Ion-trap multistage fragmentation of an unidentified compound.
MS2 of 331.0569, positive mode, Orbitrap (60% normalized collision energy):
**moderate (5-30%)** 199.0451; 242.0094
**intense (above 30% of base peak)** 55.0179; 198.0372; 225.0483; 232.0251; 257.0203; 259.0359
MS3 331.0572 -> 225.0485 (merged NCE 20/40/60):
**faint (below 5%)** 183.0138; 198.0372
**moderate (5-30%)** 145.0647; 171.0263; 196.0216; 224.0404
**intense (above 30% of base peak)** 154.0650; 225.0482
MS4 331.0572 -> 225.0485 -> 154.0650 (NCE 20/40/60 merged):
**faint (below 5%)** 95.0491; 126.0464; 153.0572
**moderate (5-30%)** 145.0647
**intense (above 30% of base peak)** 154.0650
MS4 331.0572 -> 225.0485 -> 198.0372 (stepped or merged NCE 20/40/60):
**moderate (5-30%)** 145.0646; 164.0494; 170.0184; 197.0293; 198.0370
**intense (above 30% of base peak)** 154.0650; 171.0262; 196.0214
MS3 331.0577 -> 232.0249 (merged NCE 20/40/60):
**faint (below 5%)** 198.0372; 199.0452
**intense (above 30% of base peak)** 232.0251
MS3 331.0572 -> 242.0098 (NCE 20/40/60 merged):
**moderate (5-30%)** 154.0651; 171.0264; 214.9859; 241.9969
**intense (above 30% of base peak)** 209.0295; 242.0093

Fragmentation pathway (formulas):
C16H15N2O2S2+ -(C3H6O2S)-> C13H9N2S+ -(CHN)-> C12H8NS+
C16H15N2O2S2+ -(C3H7NO2)-> C13H8NS2+
Q: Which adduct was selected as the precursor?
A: [M+H]+
Q: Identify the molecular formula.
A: C16H14N2O2S2
Q: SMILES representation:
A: Cc1ccc(-c2csc3ncnc(SCCC(=O)O)c23)cc1
Q: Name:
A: TTP 22
